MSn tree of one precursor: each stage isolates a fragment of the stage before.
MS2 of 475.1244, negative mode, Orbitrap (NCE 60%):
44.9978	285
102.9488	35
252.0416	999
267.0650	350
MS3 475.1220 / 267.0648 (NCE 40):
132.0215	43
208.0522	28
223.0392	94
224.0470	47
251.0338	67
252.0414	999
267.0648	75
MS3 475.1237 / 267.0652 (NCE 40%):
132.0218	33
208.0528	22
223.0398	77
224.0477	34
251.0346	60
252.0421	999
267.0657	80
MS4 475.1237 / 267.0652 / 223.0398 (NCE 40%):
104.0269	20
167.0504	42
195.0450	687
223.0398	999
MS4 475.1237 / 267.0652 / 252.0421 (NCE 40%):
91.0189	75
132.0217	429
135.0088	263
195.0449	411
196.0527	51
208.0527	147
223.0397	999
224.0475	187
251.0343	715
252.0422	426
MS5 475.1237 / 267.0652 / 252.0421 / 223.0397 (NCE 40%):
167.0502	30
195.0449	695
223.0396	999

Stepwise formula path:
C23H23O11-, minus C7H12O7 gives C16H11O4-, minus C2H4O gives C14H7O3-
C23H23O11-, minus C7H12O7 gives C16H11O4-, minus CH3 gives C15H8O4-, minus CHO gives C14H7O3-
The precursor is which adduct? [M+HCOO]-
Determine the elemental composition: C22H22O9
Biosynthetic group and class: Shikimates and Phenylpropanoids / Isoflavonoids / Isoflavones
Enter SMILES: COc1ccc(-c2coc3cc(OC4OC(CO)C(O)C(O)C4O)ccc3c2=O)cc1
What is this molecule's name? Ononin
